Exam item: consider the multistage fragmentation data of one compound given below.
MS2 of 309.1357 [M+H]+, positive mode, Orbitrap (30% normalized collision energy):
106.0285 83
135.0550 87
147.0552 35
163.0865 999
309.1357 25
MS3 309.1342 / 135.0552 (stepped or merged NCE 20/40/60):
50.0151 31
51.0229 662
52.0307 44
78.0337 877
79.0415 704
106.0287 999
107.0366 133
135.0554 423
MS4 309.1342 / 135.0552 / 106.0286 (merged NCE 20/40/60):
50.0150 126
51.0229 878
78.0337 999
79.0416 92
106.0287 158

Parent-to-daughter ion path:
C17H17N4O2+, minus C10H10N2O gives C7H7N2O+, minus CH3N gives C6H4NO+
What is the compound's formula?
C17H16N4O2
Which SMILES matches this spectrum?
O=C(NCCCn1cnc2ccccc2c1=O)c1ccncc1
